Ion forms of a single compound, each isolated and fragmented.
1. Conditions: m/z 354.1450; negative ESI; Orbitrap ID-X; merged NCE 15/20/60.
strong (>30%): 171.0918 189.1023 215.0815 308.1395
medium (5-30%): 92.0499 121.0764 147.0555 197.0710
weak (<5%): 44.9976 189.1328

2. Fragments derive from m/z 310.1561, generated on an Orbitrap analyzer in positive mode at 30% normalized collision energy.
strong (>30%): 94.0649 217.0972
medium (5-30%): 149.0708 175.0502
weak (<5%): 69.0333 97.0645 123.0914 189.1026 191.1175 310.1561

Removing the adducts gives 309.1468 from 354.1450 as [M+HCOO]-; 309.1488 from 310.1561 as [M+H]+.
Deduce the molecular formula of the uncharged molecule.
C18H19N3O2
Can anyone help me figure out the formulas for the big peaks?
from the [M+H]+ precursor, 217.0972 C12H13N2O2+, 175.0502 C9H7N2O2+, 149.0708 C8H9N2O+, 123.0914 C7H11N2+, 94.0649 C6H8N+
What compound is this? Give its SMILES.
Cc1c(NC(=O)Nc2ccccc2)cccc1NC(=O)C1CC1
